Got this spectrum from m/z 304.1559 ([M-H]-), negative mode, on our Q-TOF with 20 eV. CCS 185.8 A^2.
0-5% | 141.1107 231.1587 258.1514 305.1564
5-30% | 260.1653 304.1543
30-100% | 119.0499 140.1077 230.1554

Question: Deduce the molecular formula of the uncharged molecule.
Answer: C17H23NO4
Question: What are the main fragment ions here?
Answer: 230.1554 C15H20NO-, 140.1077 C8H14NO-, 119.0499 C8H7O-
Question: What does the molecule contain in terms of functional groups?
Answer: carboxylic acid, amide, methoxy, benzene ring
Question: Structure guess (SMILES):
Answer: COc1ccc(CNC(=O)C2CCCC(C)C2)cc1C(=O)O
